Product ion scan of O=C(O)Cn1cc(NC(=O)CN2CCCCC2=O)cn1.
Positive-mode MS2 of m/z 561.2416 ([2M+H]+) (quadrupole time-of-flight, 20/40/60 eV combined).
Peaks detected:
84.081 8 C5H10N+
112.076 49 C6H10NO+
140.071 100 C7H10NO2+
